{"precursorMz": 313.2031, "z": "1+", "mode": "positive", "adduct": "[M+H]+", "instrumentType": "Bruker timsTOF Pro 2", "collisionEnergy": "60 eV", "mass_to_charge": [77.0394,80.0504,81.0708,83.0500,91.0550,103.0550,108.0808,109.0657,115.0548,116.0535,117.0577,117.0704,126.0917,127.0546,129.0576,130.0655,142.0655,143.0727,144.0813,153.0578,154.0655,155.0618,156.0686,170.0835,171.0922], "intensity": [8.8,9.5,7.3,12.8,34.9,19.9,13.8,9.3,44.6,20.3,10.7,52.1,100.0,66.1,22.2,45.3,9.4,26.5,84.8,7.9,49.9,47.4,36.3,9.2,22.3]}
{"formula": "C18H24N4O", "groups": "amide; tertiary amine; benzene ring; piperidine; pyrazole", "smiles": "Cc1cccc(-c2[nH]ncc2CN2CCCC(CC(N)=O)C2)c1"}
